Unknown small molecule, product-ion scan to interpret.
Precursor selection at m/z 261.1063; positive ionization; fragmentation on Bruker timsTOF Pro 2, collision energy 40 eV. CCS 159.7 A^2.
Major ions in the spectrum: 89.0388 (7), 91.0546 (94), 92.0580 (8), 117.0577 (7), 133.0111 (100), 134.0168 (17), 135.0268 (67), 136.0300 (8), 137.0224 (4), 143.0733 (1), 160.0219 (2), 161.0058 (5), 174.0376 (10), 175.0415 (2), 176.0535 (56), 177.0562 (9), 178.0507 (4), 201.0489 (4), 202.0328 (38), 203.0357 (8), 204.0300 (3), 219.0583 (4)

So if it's [M+H]+, the molecule itself is 261.1063 - 1.0073 = 260.0990 Da.
10 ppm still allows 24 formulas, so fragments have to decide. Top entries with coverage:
C6H18ClFN6S +1.5 ppm, 46%
C11H17FN2O2S -1.7 ppm, 42%
C8H15F3N2O4 +2.4 ppm, 49%
C14H16N2OS +2.7 ppm, 86%
C7H13FN8S +8.6 ppm, 77%
Formula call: C14H16N2OS | +2.7 ppm | RDBE 8
Interpreting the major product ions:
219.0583 C11H11N2OS+, loss of propene (C3H6)
202.0328 C11H8NOS+, loss of C3H9N
201.0489 C11H9N2S+, loss of C3H8O
176.0535 C10H10NS+, loss of C4H7NO
174.0376 C10H8NS+, loss of C4H9NO
Annotated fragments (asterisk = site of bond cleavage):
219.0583 *NC(=O)c1sc(C)nc1-c1ccccc1
202.0328 *C(=O)c1sc(C)nc1-c1ccccc1
176.0535 *c1sc(C)nc1-c1ccccc1
174.0376 *c1sc(C)nc1-c1ccccc1
The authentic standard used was 2-methyl-4-phenyl-N-(propan-2-yl)-1,3-thiazole-5-carboxamide, C14H16N2OS, SMILES Cc1nc(-c2ccccc2)c(C(=O)NC(C)C)s1.
